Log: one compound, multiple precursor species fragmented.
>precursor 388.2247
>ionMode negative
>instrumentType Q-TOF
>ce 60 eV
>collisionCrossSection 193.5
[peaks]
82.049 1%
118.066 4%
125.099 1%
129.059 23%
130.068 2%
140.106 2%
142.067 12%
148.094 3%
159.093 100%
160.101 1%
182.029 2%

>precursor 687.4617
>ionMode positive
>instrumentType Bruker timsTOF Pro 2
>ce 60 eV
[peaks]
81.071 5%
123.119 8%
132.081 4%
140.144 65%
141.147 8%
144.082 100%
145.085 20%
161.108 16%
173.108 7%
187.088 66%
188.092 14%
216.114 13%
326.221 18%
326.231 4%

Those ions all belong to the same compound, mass 343.2265 from 388.2247 as [M+HCOO]-; 343.2272 from 687.4617 as [2M+H]+.
Q: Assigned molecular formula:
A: C20H29N3O2
Q: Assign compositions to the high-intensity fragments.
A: from the [M+HCOO]- precursor, 159.093 C10H11N2-, 142.067 C10H8N-, 129.059 C9H7N-, 118.066 C8H8N-
Q: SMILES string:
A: CC(O)(CNC(=O)NCCc1c[nH]c2ccccc12)C1CCCCC1
